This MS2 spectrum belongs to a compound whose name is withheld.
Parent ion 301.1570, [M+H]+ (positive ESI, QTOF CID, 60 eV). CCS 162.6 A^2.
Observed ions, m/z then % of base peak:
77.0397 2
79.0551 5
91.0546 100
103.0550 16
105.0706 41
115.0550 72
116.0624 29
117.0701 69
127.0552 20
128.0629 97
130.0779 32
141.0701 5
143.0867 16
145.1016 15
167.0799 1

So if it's [M+H]+, the molecule itself is 301.1570 - 1.0073 = 300.1497 Da.
Accurate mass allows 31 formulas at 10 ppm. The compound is C17H20N2O3 (+7.8 ppm, 9 rings plus double bonds).
Annotated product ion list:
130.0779 C10H10+, loss of C7H11N2O3
128.0629 C10H8+, loss of C7H13N2O3
127.0552 C10H7+, loss of C7H14N2O3
117.0701 C9H9+, loss of C8H12N2O3
116.0624 C9H8+, loss of C8H13N2O3
115.0550 C9H7+, loss of C8H14N2O3
105.0706 C8H9+, loss of C9H12N2O3
103.0550 C8H7+, loss of C9H14N2O3
91.0546 C7H7+, loss of C10H14N2O3; benzyl/tropylium
Substructure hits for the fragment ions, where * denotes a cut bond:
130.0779 *C1CCc2ccccc2C1
117.0701 *CCc1ccccc1C*
116.0624 *CCc1ccccc1C*
115.0550 *CCc1ccccc1C*
Identified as CC(C)N1C(=O)C(=O)N(CC2CCc3ccccc3C2)C1=O (molecular formula C17H20N2O3).
